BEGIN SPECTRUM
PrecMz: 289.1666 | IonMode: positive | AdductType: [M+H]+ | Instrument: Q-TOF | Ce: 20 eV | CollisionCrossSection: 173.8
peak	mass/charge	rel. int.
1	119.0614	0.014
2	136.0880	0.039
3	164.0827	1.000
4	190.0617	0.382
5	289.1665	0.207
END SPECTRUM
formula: C15H20N4O2
smiles: CCC1(NC(=O)Nc2cc(-c3ccco3)nn2C)CCC1
